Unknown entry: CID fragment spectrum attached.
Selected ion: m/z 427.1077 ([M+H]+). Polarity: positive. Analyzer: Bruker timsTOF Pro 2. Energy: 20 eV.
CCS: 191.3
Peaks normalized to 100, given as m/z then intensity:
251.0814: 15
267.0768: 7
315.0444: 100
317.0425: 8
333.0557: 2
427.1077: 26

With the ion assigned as [M+H]+, the free molecule has mass 427.1077 - 1.0073 = 426.1004.
Accurate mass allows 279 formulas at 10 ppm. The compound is C20H18N4O5S (+1.5 ppm, 14 rings plus double bonds).
Fragment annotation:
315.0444 C15H11N2O4S+, loss of C5H8N2O
251.0814 C15H11N2O2+, loss of C5H8N2O3S
Compound: Cc1noc(NS(=O)(=O)c2ccc(NC(=O)COc3ccccc3C#N)cc2)c1C; Formula: C20H18N4O5S
